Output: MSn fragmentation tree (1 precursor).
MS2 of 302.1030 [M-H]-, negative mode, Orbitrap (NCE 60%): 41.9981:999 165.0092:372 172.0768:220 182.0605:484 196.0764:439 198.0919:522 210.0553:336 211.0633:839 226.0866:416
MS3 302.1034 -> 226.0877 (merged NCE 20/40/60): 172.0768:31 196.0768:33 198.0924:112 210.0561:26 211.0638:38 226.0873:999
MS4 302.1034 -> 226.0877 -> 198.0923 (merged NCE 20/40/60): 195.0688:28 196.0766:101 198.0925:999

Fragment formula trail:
C16H16NO5- -(C2H4O3)-> C14H12NO2- -(CO)-> C13H12NO-
Q: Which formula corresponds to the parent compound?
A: C16H17NO5
Q: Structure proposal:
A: COc1ccc(C)cc1C(=O)NCc1cc(C(=O)O)c(C)o1
